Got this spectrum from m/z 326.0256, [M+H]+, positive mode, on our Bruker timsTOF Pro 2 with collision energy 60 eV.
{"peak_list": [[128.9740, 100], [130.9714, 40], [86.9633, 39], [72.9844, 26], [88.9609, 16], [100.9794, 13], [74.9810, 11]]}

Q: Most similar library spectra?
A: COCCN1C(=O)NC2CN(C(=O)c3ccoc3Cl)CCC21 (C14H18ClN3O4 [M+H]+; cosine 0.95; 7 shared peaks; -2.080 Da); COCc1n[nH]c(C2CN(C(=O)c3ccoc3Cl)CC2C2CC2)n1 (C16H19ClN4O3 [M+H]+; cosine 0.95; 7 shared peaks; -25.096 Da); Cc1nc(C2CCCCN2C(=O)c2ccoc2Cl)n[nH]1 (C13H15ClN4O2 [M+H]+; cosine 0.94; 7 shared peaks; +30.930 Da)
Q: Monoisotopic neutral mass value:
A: 325.0176
Q: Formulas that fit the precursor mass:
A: C8H15F3NO3PS2 (+0.1 ppm), C12H6ClF2N5O2 (+1.6 ppm), C14H12ClNO4S (+2.4 ppm); 89 CHNOPSFCl formulas within 10 ppm
Q: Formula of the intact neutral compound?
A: C14H12ClNO4S
Q: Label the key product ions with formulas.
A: 128.9740 C5H2ClO2+, 100.9794 C4H2ClO+, 72.9844 C3H2Cl+
Q: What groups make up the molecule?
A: ester, amide, methoxy, furan, thiophene, aryl chloride
Q: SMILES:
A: COC(=O)c1c(NC(=O)c2ccoc2Cl)sc2c1CCC2
